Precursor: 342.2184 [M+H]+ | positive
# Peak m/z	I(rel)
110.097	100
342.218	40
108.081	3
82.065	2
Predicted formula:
C20H27N3O2
Fragmentation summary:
110.097 C7H12N+
Q: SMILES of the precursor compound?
O=C(c1cccc(NC(=O)C23CCCN2CCC3)c1)N1CCCCC1
Which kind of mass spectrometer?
Bruker timsTOF Pro 2
CE:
20/40/60 eV combined
CCS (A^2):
194.0
